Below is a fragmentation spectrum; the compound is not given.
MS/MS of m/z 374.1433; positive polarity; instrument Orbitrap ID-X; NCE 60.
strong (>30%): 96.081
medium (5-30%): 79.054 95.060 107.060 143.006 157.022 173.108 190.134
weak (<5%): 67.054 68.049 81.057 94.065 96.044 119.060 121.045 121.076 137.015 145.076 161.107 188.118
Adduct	[M+H]+
Precursor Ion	C20H22ClFN3O+
Fragments	173.108 C11H13N2+, 157.022 C8H7ClF+, 143.006 C7H5ClF+, 107.060 C6H7N2+, 96.081 C6H10N+
Formula	C20H21ClFN3O
Groups	amide; aniline nitrogen; benzene ring; pyridine; pyrrolidine; aryl fluoride; aryl chloride
Smiles	O=C(CCc1ccc(F)c(Cl)c1)N1CCC2CN(c3ccccn3)CC21
